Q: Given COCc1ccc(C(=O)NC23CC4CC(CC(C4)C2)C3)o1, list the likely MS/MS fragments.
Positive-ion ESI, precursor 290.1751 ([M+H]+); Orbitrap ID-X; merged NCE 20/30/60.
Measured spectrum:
**HIGH** 135.117, 290.175
**MID** 79.054, 83.049, 93.070, 107.086, 184.133
**LOW** 53.038, 55.054, 67.054, 81.070, 107.049, 152.107
